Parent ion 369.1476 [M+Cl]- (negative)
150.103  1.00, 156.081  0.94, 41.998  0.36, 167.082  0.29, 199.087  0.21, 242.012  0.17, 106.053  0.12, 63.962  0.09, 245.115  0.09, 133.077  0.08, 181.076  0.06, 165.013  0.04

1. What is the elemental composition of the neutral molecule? C20H22N4O
2. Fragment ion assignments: 199.087 C12H11N2O-, 156.081 C11H10N-, 150.103 C8H12N3-, 106.053 C6H6N2-, 41.998 CNO-
3. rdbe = 12
4. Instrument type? Orbitrap ID-X
5. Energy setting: NCE 60%
